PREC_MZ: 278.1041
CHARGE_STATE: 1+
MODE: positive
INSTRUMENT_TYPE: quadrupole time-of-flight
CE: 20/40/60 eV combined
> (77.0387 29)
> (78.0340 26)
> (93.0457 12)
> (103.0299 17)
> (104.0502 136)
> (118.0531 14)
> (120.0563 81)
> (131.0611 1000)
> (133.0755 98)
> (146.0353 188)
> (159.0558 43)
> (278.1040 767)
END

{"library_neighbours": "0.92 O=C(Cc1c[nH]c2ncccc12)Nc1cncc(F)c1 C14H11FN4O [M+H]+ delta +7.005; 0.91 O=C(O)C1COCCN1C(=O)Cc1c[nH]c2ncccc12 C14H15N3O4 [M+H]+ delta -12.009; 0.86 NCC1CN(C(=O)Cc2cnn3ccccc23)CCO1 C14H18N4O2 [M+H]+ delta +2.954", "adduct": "[M+H]+", "neutral_mass": "277.0964", "candidate_formulas": "C12H20FNOS2 (-0.8 ppm), C15H11N5O (+1.7 ppm), C9H16ClN5O3 (+9.6 ppm); 23 CHNOPSFCl formulas within 10 ppm", "formula": "C15H11N5O", "precursor_ion": "C15H12N5O+", "fragments": "159.0558 C9H7N2O+, 146.0353 C7H4N3O+, 133.0755 C8H9N2+, 131.0611 C8H7N2+, 120.0563 C6H6N3+", "rdbe": "13", "groups": "amide; nitrile; pyridine", "smiles": "N#Cc1cncc(NC(=O)Cc2c[nH]c3ncccc23)c1", "name": "N-(5-cyanopyridin-3-yl)-2-{1H-pyrrolo[2,3-b]pyridin-3-yl}acetamide"}
